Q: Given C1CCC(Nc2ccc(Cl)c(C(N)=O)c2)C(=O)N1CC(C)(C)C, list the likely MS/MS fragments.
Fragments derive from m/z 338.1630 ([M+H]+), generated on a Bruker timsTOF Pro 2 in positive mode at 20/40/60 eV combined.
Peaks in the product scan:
70.066=0.02
112.076=0.30
126.011=0.02
130.065=0.03
140.144=0.06
144.081=0.02
145.089=0.03
154.006=0.06
169.147=0.11
170.025=0.02
173.072=0.02
180.058=0.07
181.017=0.03
208.051=0.04
223.064=0.20
293.142=0.03
321.138=1.00
338.163=0.09
